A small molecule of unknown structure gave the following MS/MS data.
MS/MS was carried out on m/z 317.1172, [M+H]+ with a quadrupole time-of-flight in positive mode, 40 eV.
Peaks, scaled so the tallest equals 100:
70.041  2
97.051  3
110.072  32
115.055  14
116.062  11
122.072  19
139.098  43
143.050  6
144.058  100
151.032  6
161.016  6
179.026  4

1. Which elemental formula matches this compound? C16H17ClN4O
2. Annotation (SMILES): O=C(NCc1nncn1C1CC1)C1CC1c1cccc(Cl)c1
